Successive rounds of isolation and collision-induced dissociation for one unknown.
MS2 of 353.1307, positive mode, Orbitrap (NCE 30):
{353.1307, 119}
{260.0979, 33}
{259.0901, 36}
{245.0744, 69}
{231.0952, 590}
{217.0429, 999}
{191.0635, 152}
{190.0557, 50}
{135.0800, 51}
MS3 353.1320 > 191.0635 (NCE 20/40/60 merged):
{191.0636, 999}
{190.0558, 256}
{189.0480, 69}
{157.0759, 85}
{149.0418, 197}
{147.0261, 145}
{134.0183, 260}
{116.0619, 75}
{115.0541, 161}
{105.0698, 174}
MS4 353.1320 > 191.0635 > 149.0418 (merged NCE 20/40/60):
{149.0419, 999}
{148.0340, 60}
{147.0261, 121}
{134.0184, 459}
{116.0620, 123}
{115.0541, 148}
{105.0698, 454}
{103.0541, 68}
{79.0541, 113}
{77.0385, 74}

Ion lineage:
C20H21N2O2S+ -(C10H10O2)-> C10H11N2S+ -(CH2N2)-> C9H9S+
Note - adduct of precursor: [M+H]+
What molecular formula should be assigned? C20H20N2O2S
Output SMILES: CCC(Oc1ccccc1)C(=O)Nc1nc(-c2ccccc2)c(C)s1
Library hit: N-(5-methyl-4-phenyl-1,3-thiazol-2-yl)-2-phenoxybutanamide
